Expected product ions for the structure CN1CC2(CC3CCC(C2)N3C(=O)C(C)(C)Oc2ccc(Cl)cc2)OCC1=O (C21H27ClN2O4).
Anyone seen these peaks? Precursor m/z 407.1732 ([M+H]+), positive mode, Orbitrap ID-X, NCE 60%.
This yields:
msms = [(68.0493, 16, "C4H6N+"), (70.0650, 11, "C4H8N+"), (80.0493, 10, "C5H6N+"), (82.0649, 32, "C5H8N+"), (105.0697, 13, "C8H9+"), (122.0962, 31, "C8H12N+"), (129.0100, 31, "C6H6ClO+"), (138.0912, 46, "C8H12NO+"), (141.0100, 37), (169.0415, 100, "C9H10ClO+"), (211.1443, 25, "C11H19N2O2+"), (251.1754, 97, "C14H23N2O2+")]
